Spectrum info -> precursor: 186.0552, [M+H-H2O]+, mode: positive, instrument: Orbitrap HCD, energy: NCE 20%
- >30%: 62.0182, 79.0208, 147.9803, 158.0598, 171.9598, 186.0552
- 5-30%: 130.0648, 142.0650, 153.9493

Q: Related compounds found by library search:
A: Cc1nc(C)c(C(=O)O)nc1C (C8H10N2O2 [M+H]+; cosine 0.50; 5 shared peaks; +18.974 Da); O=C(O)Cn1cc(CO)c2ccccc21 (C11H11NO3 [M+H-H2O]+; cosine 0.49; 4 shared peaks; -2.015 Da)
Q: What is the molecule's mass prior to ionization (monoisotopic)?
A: 203.0582
Q: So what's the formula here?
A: C11H9NO3
Q: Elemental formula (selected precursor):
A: C11H8NO2+
Q: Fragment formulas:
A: 158.0598 C10H8NO+, 142.0650 C10H8N+, 130.0648 C9H8N+
Q: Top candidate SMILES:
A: Cc1cccc2c(=O)c(C(=O)O)c[nH]c12
